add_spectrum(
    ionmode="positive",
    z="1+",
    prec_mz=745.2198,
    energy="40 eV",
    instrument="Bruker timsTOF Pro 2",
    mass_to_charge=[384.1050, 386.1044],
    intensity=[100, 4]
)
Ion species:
[2M+Na]+
Proposed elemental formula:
C19H20FNO3S
